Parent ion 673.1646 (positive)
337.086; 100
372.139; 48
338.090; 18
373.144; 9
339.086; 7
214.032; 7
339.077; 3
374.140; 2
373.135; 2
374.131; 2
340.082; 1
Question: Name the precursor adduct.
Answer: [2M+H]+
Question: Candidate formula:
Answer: C15H16N2O5S
Question: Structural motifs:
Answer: carboxylic acid, sulfonamide, benzene ring, pyridine
Question: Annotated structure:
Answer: Cc1cc(C)c(S(=O)(=O)Nc2ccc(=O)n(C)c2)cc1C(=O)O
Question: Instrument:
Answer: Bruker timsTOF Pro 2
Question: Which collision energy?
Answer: 20 eV
Question: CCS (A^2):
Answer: 242.6
